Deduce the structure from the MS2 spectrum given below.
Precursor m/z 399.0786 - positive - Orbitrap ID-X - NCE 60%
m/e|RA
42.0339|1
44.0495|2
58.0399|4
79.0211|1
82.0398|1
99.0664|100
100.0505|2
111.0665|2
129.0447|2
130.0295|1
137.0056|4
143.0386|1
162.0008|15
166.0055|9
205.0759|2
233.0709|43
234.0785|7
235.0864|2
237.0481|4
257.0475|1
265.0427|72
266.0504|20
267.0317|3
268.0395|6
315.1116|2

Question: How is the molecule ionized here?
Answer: [M+H]+
Question: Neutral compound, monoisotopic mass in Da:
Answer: 398.0717
Question: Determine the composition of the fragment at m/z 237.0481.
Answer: C14H9N2S+
Question: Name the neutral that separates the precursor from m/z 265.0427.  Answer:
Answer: C3H7ClN4
Question: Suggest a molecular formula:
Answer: C18H15ClN6OS
Question: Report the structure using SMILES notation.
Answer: Cc1nnc(SCc2nc3ccccc3c(=O)n2-c2ccccc2Cl)n1N
